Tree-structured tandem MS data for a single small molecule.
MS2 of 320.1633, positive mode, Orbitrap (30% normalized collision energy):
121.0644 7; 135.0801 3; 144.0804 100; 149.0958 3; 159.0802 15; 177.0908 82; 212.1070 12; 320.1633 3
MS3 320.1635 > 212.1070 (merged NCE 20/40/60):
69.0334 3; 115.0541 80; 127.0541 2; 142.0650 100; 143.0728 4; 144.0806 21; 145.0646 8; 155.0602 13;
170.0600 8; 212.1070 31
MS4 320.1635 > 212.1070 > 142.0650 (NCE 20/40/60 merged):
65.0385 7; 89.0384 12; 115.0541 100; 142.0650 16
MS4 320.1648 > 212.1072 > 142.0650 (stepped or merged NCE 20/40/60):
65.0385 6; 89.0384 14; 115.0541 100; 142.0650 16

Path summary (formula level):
C21H22NO2+ -(C7H8O)-> C14H14NO+ -(C4H6O)-> C10H8N+
C21H22NO2+ -(C7H8O)-> C14H14NO+ -(C4H6O)-> C10H8N+
Ionized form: [M+H]+
From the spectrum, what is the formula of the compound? C21H21NO2
Which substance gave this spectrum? 4-(4-methoxyphenyl)-N-(naphthalen-2-yl)butanamide
Suggested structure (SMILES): C(CCc1ccc(OC)cc1)C(=O)Nc1ccc2ccccc2c1
